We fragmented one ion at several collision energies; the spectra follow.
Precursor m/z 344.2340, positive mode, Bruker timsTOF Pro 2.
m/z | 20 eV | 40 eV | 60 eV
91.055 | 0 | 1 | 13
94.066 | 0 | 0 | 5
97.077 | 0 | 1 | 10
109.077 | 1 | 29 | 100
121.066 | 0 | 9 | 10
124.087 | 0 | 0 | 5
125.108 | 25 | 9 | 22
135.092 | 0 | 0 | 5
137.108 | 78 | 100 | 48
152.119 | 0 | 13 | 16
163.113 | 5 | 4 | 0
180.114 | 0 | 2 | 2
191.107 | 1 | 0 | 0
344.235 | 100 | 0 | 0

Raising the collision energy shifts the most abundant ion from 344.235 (C20H30N3O2+) to 109.077 (C6H9N2+).
Adduct: [M+H]+
Fragments: 152.119 C8H14N3+; 137.108 C8H13N2+; 125.108 C7H13N2+; 109.077 C6H9N2+; 91.055 C7H7+
Formula: C20H29N3O2
Smiles: CCn1nc(C)c(CNC(=O)C(C)(C)Cc2ccccc2OC)c1C
